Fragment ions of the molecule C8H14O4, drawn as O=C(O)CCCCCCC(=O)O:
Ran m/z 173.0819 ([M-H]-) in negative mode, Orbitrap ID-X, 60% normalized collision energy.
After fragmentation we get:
(57.0341;83) (C3H5O-)|(67.0549;24) (C5H7-)|(81.0341;72) (C5H5O-)|(83.0498;100) (C5H7O-)|(109.0655;39) (C7H9O-)
